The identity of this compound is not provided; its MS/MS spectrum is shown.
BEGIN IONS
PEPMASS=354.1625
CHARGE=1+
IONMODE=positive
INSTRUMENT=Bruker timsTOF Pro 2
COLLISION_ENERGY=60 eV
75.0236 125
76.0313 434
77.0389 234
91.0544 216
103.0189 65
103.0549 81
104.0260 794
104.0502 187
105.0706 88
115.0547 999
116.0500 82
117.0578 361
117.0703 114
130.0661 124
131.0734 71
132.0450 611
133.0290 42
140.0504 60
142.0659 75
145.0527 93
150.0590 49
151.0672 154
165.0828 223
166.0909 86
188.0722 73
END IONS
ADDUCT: [M+H]+
FORMULA: C20H20FN3O2
GROUPS: amide; aniline nitrogen; benzene ring; aryl fluoride
SMILES: CN1CCN(C(=O)c2cccc(C(=O)NC3CC3)c2)c2cc(F)ccc21
